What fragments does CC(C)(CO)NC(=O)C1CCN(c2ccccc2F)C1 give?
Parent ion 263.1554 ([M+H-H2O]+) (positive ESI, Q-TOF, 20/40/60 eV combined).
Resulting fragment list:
short (≤ 5 %): 141.0677. medium (5–30 %): 72.0806 [C4H10N+] 124.0563 [C7H7FN+] 77.0388 [C6H5+] 192.1060 [C11H13FN2+]. tall (> 30 %): 191.0982 [C11H12FN2+] 263.1552 [C15H20FN2O+] 140.1064 [C8H14NO+].
